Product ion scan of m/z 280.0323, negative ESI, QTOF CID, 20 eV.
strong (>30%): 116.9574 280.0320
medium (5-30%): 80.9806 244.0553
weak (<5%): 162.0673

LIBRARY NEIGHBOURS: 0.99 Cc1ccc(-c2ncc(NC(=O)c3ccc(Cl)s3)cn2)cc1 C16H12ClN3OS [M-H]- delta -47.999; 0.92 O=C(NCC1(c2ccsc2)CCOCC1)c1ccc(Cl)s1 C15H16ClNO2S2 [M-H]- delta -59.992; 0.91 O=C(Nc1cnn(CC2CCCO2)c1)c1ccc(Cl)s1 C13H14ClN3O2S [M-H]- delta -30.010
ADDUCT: [M-H]-
FORMULA: C12H12ClN3OS
PRECURSOR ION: C12H11ClN3OS-
FRAGMENTS: 244.0553 C12H10N3OS-, 116.9574 C4H2ClS-, 80.9806 C4HS-
NEUTRAL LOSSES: ClH (hydrogen chloride) to 244.0553
NAME: 5-chloro-N-{5H,6H,7H,8H-imidazo[1,2-a]pyridin-6-yl}thiophene-2-carboxamide
SMILES: O=C(NC1CCc2nccn2C1)c1ccc(Cl)s1
